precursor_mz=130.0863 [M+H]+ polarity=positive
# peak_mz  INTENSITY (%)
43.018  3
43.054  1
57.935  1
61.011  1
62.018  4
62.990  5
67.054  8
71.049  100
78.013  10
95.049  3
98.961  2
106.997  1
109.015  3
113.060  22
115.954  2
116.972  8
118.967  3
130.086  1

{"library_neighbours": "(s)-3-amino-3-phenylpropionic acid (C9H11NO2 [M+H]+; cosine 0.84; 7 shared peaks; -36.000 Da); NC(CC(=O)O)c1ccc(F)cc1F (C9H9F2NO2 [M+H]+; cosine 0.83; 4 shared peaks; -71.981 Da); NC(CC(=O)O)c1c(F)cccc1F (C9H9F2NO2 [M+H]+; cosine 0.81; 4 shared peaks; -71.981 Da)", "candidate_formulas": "C6H11NO2 (+0.3 ppm)", "formula": "C6H11NO2", "fragments": "113.060 C6H9O2+; 71.049 C4H7O+; 67.054 C5H7+", "instrument": "Orbitrap ID-X", "collision_energy": "NCE 20%"}
